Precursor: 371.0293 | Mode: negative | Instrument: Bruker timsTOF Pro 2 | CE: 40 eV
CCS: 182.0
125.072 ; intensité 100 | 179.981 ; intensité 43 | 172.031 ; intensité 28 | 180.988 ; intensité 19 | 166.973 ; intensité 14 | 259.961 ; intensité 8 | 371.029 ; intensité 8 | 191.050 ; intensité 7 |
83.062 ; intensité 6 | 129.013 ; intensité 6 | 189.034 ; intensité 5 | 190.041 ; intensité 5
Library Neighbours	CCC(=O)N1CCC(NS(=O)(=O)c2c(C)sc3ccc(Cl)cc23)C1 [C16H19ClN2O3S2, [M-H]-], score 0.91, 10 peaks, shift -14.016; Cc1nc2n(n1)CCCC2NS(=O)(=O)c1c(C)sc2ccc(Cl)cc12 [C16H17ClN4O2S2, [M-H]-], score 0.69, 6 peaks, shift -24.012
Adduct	[M-H]-
Formula	C15H17ClN2O3S2
Precursor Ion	C15H16ClN2O3S2-
Smiles	Clc1ccc2sc(C)c(S(=O)(=O)NC3CCN(C(C)=O)C3)c2c1
Name	N-(1-acetylpyrrolidin-3-yl)-5-chloro-2-methyl-1-benzothiophene-3-sulfonamide
